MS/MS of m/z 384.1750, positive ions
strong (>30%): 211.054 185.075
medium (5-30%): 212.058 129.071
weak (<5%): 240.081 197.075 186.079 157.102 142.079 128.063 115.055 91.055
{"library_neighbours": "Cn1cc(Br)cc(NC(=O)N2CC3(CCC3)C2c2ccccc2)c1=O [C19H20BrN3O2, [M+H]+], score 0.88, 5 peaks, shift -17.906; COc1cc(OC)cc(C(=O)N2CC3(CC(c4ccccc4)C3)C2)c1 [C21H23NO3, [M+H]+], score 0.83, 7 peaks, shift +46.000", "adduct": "[M+H]+", "neutral_mass": "383.1667", "formula": "C21H25N3O2S", "diagnostic_ions": "91.055 = benzyl/tropylium", "smiles": "O=C(Nc1ncc(C2CCOCC2)s1)N1CC2(CCC2)C1c1ccccc1", "instrument": "Bruker timsTOF Pro 2", "collision_energy": "40 eV", "ccs": "197.6"}
